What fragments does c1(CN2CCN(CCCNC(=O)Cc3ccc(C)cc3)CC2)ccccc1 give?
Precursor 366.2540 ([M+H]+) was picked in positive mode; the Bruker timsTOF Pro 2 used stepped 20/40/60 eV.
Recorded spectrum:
m/e	Int.
366.255	100
190.123	70
134.097	13
105.070	62
99.092	3
91.055	17
CCS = 197.6
